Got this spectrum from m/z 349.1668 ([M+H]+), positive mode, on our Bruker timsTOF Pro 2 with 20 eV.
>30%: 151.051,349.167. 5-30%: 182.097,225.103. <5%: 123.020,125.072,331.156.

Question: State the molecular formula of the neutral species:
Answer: C20H20N4O2
Question: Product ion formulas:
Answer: 331.156 C20H19N4O+, 225.103 C14H13N2O+, 182.097 C13H12N+, 151.051 C7H7N2O2+, 123.020 C5H3N2O2+
Question: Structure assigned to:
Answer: N-[2-phenyl-1-(pyridin-2-yl)ethyl]-5H,6H,7H-pyrazolo[3,2-b][1,3]oxazine-3-carboxamide
Question: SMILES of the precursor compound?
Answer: c1(C(Cc2ccccc2)NC(=O)c2cnn3c2OCCC3)ccccn1
